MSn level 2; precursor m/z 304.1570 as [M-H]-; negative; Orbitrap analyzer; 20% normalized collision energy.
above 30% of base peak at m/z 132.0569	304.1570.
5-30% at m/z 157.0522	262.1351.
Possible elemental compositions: C18H19N5 (+0.8 ppm), C10H20F5N5 (+1.3 ppm), C14H24FNO5 (+1.4 ppm), C7H22ClF2N9 (-3.9 ppm); 7 CHNOPSFCl formulas within 5 ppm. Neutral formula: C18H19N5. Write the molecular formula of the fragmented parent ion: C18H18N5-. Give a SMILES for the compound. CC(C)c1ccc(C2N=C(N)Nc3nc4ccccc4n32)cc1.
